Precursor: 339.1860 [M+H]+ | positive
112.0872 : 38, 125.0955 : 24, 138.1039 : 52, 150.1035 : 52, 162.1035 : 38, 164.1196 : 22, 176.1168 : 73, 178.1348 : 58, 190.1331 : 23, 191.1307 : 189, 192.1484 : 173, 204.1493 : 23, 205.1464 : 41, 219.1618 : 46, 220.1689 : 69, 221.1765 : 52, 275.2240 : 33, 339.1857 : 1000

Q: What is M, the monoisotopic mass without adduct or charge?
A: 338.1776
Q: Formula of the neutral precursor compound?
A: C16H26N4O2S
Q: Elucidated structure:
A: C=CCCS(=O)(=O)N1CC(c2nc(C(C)C)n[nH]2)C(C2CC2)C1
Q: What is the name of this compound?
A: rac-5-[(3R,4R)-1-(but-3-ene-1-sulfonyl)-4-cyclopropylpyrrolidin-3-yl]-3-(propan-2-yl)-1H-1,2,4-triazole
Q: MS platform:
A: Bruker timsTOF Pro 2
Q: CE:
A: stepped 20/40/60 eV
Q: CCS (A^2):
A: 180.8
